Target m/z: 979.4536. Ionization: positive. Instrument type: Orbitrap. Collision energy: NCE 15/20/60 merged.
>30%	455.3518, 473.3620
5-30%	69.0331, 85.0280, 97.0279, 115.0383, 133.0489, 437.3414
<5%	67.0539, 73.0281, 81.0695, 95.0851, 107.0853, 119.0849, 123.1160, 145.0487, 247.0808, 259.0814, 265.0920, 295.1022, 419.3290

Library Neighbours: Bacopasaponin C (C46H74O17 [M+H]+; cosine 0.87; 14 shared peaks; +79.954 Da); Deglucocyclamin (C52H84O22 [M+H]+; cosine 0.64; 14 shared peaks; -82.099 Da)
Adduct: [M+H]+
Formula: C46H74O20S
Rdbe: 10
Smiles: CC(C)=CC1COC23CC4(CO2)C(CCC2C5(C)CCC(OC6OCC(O)C(OC7OC(COS(=O)(=O)O)C(O)C(O)C7O)C6OC6OC(CO)C(O)C6O)C(C)(C)C5CCC24C)C3C1(C)O
Name: Bacopaside I
Main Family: Plantaginaceae
